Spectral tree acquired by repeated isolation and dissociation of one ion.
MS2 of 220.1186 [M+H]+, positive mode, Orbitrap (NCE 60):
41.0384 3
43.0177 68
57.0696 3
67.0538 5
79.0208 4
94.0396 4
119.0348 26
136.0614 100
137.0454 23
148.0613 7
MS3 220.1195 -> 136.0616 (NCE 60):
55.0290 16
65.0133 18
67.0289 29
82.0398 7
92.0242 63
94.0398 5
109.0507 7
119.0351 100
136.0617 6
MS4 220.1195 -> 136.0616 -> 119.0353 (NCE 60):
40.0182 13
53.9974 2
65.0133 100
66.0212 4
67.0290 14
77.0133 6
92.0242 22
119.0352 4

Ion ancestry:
C10H14N5O+ -(C5H8O)-> C5H6N5+ -(H3N)-> C5H3N4+
{"formula": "C10H13N5O", "smiles": "CC(=CCNc1ncnc2nc[nH]c12)CO", "name": "trans-Zeatin"}
